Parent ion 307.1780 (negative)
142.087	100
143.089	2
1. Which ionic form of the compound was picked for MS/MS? [M-H]-
2. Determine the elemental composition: C15H24N4O3
3. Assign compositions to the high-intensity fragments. 142.087 C7H12NO2-
4. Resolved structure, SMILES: C(=O)(O)C1CC(C)CN(C(=O)NCc2cn(C)nc2CC)C1
5. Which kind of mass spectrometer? Bruker timsTOF Pro 2
6. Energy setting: 40 eV
7. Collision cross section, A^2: 173.7
